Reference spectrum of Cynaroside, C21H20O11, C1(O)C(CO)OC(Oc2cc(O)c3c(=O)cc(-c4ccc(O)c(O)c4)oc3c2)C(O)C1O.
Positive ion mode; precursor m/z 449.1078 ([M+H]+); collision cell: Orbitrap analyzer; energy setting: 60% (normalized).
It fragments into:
m/z = 287.055 | rel_int = 1.00
m/z = 171.029 | rel_int = 0.02
m/z = 153.018 | rel_int = 0.12
m/z = 135.044 | rel_int = 0.03
